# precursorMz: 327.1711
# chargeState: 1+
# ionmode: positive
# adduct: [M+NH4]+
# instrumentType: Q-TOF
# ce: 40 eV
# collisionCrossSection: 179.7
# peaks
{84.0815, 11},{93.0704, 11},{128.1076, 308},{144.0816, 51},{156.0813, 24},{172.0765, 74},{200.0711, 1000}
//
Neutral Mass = 309.1365
Precursor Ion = C19H23N2O3+
Fragments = 200.0711 C12H10NO2+, 172.0765 C11H10NO+, 144.0816 C10H10N+
Formula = C19H19NO3
Rdbe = 11
Groups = carboxylic acid, amide, benzene ring
Name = 2-{[(3-methylphenyl)carbamoyl]methyl}-2,3-dihydro-1H-indene-2-carboxylic acid
Smiles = Cc1cccc(NC(=O)CC2(C(=O)O)Cc3ccccc3C2)c1
